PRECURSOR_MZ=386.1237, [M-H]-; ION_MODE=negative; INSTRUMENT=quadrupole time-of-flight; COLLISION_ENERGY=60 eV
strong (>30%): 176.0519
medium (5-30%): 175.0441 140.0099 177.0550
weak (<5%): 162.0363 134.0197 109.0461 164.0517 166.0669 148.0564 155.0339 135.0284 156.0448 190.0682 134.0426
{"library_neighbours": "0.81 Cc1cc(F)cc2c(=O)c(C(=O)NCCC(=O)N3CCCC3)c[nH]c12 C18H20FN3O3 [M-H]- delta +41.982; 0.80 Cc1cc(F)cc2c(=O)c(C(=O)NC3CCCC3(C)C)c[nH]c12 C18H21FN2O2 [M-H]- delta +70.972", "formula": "C21H22FNO3S", "precursor_ion": "C21H21FNO3S-", "smiles": "CSCc1cc(C(=O)N2CCC(C(=O)O)(c3ccccc3)CC2)ccc1F", "name": "1-{4-fluoro-3-[(methylsulfanyl)methyl]benzoyl}-4-phenylpiperidine-4-carboxylic acid"}
